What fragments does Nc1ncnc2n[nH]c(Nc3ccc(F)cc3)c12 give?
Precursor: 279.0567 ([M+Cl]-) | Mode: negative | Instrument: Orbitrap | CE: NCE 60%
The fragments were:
50.003[0.132]
65.014[0.025]
67.030[0.044]
94.041[0.134]
95.030[0.034]
107.036[0.031]
110.041[0.168]
119.036[0.030]
121.039[0.070]
135.036[0.511]
148.050[0.020]
161.052[0.131]
162.047[0.090]
171.036[0.037]
186.047[0.109]
188.063[0.073]
189.057[0.022]
213.058[0.097]
216.069[1.000]
243.080[0.100]
